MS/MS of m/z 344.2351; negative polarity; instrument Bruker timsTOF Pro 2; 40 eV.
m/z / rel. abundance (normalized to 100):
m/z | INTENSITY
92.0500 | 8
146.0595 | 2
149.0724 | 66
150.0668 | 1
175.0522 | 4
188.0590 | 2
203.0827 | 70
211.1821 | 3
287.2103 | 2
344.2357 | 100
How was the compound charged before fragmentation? [M-H]-. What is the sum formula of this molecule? C20H31N3O2. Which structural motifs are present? amide, tertiary amine, benzene ring. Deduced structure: CNC(=O)c1cccc(NC(=O)C(C)N2CCCC(C(C)C)CC2)c1.
